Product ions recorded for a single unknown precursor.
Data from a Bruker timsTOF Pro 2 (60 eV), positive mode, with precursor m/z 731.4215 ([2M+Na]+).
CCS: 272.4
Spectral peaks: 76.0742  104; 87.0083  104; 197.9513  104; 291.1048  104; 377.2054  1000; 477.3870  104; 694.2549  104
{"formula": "C19H26N6O", "smiles": "CN(CC1CCCN(C)C1c1ccnn1C)C(=O)c1cc(C#N)cn1C"}
